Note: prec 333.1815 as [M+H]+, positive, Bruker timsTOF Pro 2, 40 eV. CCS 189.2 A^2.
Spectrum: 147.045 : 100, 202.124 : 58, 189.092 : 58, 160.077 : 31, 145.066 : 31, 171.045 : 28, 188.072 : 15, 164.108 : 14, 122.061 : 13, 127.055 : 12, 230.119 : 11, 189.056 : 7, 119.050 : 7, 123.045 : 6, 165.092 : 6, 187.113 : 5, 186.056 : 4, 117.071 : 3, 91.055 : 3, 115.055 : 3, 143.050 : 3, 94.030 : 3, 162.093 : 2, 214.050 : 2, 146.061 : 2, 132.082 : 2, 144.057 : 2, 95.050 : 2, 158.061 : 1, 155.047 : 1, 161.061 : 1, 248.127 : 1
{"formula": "C18H24N2O4", "name": "propan-2-yl 6-methyl-2-oxo-4-(4-propoxyphenyl)-1,2,3,4-tetrahydropyrimidine-5-carboxylate", "smiles": "c1cc(C2NC(=O)NC(C)=C2C(=O)OC(C)C)ccc1OCCC"}
